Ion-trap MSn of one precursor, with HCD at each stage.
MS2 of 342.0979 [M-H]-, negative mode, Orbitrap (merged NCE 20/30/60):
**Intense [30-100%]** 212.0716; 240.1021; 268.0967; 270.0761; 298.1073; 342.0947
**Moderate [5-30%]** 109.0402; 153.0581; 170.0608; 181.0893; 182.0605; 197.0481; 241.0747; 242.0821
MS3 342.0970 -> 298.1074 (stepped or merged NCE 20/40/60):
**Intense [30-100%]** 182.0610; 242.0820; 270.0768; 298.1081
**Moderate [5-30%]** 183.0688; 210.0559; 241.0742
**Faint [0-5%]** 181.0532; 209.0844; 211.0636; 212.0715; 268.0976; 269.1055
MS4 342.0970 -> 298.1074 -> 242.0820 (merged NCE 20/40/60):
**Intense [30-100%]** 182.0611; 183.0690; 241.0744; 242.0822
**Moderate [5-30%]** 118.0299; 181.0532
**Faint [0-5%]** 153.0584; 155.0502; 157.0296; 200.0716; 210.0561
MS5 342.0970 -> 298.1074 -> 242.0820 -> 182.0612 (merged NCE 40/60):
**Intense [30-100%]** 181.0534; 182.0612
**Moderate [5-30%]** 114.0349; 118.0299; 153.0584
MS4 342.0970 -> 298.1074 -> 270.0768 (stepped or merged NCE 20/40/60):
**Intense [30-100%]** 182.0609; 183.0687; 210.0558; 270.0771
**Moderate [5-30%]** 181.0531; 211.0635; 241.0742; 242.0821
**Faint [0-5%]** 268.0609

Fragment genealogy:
C18H16NO6- -(CO2)-> C17H16NO4- -(C3H4O)-> C14H12NO3- -(C2H4O2)-> C12H8NO-
C18H16NO6- -(CO2)-> C17H16NO4- -(C2H4)-> C15H12NO4-
{"formula": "C18H17NO6", "smiles": "COC(=O)c1cc(-c2cc3c(cc2C(=O)O)OCO3)n2c1CCCC2"}
